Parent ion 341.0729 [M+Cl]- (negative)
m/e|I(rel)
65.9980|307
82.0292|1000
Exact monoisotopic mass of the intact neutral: 306.1038
What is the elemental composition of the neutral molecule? C15H18N2O3S
Which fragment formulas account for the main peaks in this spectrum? 82.0292 C4H4NO-, 65.9980 C3NO-
Report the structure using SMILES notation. Cc1oncc1C(=O)NCC1(c2cccs2)CCOCC1
Instrument: Orbitrap ID-X
Which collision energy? NCE 60
